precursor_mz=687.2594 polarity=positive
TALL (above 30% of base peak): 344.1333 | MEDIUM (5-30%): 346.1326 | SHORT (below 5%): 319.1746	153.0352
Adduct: [2M+H]+
Formula: C16H22FNO4S
Instrument: Bruker timsTOF Pro 2
Collision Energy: 20 eV
Ccs: 236.4
